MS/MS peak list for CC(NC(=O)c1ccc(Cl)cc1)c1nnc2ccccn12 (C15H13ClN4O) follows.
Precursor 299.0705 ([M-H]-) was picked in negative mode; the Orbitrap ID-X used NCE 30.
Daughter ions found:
Large (30-100%): m/z 118.0406 [C6H4N3-]
Medium (5-30%): m/z 180.0215 [C9H7ClNO-]	187.0619 [C9H7N4O-]	299.0700 [C15H12ClN4O-]
Small (0-5%): m/z 91.0297	172.0385 [C8H4N4O-]
